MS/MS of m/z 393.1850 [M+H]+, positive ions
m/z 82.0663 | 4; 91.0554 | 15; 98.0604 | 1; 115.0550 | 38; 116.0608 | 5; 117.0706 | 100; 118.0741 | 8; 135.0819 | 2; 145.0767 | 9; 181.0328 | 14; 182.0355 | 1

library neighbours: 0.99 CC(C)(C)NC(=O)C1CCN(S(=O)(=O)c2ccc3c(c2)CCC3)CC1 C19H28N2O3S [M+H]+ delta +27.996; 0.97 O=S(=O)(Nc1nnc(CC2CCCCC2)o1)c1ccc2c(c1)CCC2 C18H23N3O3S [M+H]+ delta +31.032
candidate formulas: C20H28N2O4S (+1.9 ppm), C10H29FN8O3S2 (-2.8 ppm), C16H30FN4O2PS (-8.6 ppm), C16H29F4O4P (+9.6 ppm); 102 CHNOPSFCl formulas within 10 ppm
formula: C20H28N2O4S
fragments: 181.0328 C9H9O2S+, 117.0706 C9H9+, 115.0550 C9H7+, 91.0554 C7H7+, 82.0663 C5H8N+
diagnostic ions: 91.0554 = benzyl/tropylium
smiles: O=C(NCC1CCOC1)C1CCN(S(=O)(=O)c2ccc3c(c2)CCC3)CC1
instrument: Bruker timsTOF Pro 2
collision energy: 60 eV
ccs: 194.6
